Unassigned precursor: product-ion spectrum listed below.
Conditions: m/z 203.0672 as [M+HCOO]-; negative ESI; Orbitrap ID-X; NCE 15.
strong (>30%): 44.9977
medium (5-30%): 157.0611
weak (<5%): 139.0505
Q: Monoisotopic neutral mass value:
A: 158.0691
Q: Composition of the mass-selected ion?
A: C7H11N2O5-
Q: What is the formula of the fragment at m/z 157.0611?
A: C6H9N2O3-
Q: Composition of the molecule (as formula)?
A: C6H10N2O3
Q: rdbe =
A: 3
Q: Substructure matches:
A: amide; lactam; alcohol
Q: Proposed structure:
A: O=C(N)CN1CC(O)CC1=O
Q: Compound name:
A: oxiracetam
